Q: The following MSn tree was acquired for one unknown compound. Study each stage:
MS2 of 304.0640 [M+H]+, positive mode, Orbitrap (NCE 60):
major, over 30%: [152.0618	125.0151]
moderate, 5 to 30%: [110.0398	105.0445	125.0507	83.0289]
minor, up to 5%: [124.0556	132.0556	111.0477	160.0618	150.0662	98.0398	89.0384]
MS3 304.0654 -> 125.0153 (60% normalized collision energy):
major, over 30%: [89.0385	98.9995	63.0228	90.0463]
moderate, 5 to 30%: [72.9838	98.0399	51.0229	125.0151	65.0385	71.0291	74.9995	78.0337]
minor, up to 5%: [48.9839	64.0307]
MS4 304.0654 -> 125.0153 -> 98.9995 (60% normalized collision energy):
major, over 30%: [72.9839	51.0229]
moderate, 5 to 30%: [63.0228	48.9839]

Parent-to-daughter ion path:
C15H12ClFN3O+ -(C8H6FN3O)-> C7H6Cl+ -(C2H2)-> C5H4Cl+
{"formula": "C15H11ClFN3O", "smiles": "O=C(Cc1cccc(Cl)c1)Nc1n[nH]c2cccc(F)c12", "name": "EDJ-MED-c8e7a002-13"}
